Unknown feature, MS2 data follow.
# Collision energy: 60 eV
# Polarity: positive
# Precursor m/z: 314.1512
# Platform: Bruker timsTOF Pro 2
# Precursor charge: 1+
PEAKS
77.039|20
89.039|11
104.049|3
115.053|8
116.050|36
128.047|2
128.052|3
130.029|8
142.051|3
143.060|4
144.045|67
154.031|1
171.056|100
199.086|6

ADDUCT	[M+H]+
NEUTRAL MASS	313.1426
FRAGMENTS	199.086 C12H11N2O+, 171.056 C10H7N2O+, 143.060 C9H7N2+, 77.039 C6H5+
FORMULA	C17H19N3O3
RDBE	10
SMILES	CCn1ncc(C(=O)N2CC(C)(C(=O)O)C2)c1-c1ccccc1
NAME	1-(1-ethyl-5-phenyl-1H-pyrazole-4-carbonyl)-3-methylazetidine-3-carboxylic acid
